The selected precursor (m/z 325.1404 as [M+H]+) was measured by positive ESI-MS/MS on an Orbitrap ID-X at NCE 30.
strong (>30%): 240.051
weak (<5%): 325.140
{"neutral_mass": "324.1330", "precursor_ion": "C16H25N2OS2+", "neutral_losses": "C5H11N (piperidine) to 240.051", "formula": "C16H24N2OS2", "rdbe": "6", "smiles": "C1CCCCN1CC1CSCCCN1C(=O)c1cccs1"}
